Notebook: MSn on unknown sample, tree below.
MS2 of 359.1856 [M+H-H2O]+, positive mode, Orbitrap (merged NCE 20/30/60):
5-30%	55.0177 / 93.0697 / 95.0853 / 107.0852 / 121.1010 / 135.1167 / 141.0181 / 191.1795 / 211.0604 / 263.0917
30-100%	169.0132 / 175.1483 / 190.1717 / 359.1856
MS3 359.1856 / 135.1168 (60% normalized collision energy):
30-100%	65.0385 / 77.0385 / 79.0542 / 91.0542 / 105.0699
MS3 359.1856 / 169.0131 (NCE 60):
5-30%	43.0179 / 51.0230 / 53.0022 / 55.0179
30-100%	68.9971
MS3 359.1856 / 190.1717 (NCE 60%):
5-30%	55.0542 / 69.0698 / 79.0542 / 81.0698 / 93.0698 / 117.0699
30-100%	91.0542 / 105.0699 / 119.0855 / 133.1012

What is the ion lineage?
C21H27O5+, minus C11H12O5 gives C10H15+
C21H27O5+, minus C14H22 gives C7H5O5+
C21H27O5+, minus C7H5O5 gives C14H22+
Q: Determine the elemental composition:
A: C21H28O6
Q: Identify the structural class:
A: Organoheterocyclic compounds > Naphthopyrans
Q: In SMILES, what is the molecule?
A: CC12CCC3C(C)(C)C(O)CCC3(C)C1Cc1c(oc(C(=O)O)cc1=O)O2
